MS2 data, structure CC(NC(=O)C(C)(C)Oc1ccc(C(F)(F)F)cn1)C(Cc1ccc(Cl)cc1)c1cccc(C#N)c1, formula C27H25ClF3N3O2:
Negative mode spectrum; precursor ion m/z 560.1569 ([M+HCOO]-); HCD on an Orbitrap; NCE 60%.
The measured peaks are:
# Big peaks (>30%)
162.0170 [C6H3F3NO-]
# Mid-size peaks (5-30%)
102.0346 [C7H4N-]
# Small peaks (<5%)
142.0108 [C6H2F2NO-]
